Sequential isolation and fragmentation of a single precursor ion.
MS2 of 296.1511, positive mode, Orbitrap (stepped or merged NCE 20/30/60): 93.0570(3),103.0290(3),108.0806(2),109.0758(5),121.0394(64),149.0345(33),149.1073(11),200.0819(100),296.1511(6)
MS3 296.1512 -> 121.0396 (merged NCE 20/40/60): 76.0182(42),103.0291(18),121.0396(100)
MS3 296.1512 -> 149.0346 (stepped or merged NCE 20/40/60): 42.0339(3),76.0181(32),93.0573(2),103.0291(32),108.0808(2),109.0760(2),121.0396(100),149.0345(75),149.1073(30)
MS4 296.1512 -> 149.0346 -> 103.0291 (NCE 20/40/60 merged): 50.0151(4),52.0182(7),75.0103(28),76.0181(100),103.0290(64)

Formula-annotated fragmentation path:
C16H18N5O+ -(C10H13N3)-> C6H5N2O+
Question: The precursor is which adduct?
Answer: [M+H]+
Question: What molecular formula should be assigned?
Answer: C16H17N5O
Question: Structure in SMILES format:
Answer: Cc1n[nH]c(C)c1C1CCCN1C(=O)c1ccc(C#N)cn1
